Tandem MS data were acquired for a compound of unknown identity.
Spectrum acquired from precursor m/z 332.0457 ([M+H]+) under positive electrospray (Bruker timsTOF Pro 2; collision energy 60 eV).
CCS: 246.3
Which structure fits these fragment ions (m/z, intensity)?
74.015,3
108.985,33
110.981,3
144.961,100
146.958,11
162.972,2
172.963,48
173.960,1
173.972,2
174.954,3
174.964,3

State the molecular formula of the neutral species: C14H15Cl2NO4. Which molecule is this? 2-[1-(3,4-dichlorophenyl)-N-(oxan-4-yl)formamido]acetic acid. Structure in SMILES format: O=C(O)CN(C(=O)c1ccc(Cl)c(Cl)c1)C1CCOCC1.
